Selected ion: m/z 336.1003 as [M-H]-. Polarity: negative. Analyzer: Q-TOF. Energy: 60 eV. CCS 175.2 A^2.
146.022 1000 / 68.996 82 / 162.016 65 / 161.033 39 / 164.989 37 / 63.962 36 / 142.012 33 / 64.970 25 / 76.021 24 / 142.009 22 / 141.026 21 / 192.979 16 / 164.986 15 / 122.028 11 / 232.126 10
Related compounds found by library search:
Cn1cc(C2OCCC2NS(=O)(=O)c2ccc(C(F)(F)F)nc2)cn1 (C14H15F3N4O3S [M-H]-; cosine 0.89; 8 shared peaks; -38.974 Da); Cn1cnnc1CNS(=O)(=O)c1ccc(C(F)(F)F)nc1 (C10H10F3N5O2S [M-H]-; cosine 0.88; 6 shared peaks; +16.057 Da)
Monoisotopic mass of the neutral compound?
337.1072
Identify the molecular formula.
C13H18F3N3O2S
Top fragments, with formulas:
164.989 C7H3NO2S-; 146.022 C6H3F3N-; 68.996 CF3-; 63.962 O2S-
Assign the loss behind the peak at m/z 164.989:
C6H14F3N2
Translate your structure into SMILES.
c1cc(C(F)(F)F)ncc1S(=O)(=O)NCC1CCCN(C)C1
